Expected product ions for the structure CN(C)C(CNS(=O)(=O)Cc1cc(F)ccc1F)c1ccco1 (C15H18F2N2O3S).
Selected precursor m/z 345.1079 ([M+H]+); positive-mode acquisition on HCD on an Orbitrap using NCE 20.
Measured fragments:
46.0651 39 C2H8N+
108.0444 2 C6H6NO+
109.0521 12 C6H7NO+
127.0353 30 C7H5F2+
193.0459 8
236.0882 100
300.0501 35 C13H12F2NO3S+
345.1073 10 C15H19F2N2O3S+
